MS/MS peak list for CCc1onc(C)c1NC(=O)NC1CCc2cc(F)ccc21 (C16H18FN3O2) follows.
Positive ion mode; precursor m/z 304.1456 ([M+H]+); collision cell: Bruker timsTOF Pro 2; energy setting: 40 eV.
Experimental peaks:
135.0610 ... 100
115.0547 ... 14
110.0606 ... 10
133.0454 ... 7
109.0454 ... 5
86.0607 ... 5
100.0762 ... 5
Ion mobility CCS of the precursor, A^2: 173.5
